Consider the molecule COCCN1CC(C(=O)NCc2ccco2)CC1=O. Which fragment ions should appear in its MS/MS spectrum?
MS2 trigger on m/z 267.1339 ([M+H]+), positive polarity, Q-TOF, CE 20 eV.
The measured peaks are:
peak 81.034 I=70 <C5H5O+>, peak 88.076 I=14 <C4H10NO+>, peak 110.061 I=9 <C6H8NO+>, peak 138.055 I=3 <C7H8NO2+>, peak 167.083 I=5 <C8H11N2O2+>, peak 199.108 I=10 <C9H15N2O3+>, peak 235.108 I=100 <C12H15N2O3+>, peak 267.134 I=13 <C13H19N2O4+>
CCS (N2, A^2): 161.0
